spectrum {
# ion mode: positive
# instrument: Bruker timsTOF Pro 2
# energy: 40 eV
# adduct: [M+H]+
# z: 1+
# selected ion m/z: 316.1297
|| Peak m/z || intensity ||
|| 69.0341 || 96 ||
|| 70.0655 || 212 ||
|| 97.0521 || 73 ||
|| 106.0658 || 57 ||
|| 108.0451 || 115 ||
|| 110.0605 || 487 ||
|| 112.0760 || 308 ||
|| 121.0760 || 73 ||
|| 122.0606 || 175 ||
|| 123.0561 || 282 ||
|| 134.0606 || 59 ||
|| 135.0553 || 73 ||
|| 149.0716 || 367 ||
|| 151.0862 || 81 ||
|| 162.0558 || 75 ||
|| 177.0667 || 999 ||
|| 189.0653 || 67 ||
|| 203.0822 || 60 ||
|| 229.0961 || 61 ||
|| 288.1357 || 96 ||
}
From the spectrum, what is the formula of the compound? C16H17N3O4. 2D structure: Cc1noc(C)c1CC(=O)Nc1ccc2c(c1)NC(=O)C(C)O2. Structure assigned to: 2-(3,5-dimethyl-1,2-oxazol-4-yl)-N-(2-methyl-3-oxo-3,4-dihydro-2H-1,4-benzoxazin-6-yl)acetamide.
